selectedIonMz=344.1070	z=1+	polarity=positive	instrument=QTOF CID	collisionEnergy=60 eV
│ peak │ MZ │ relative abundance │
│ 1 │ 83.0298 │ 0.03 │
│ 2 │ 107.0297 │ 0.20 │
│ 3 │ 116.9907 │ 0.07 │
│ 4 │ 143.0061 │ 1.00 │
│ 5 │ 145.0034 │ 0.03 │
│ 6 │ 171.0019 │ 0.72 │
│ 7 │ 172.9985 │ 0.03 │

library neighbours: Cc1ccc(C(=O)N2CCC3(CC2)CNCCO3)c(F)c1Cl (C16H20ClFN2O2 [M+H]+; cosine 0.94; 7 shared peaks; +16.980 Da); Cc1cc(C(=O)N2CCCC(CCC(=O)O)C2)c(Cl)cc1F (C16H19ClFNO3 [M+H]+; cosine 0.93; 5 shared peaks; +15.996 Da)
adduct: [M+H]+
formula: C16H19ClFNO4
groups: carboxylic acid, amide, benzene ring, aryl fluoride, aryl chloride
smiles: Cc1cc(C(=O)N(CCC(=O)O)C2CCOCC2)c(Cl)cc1F
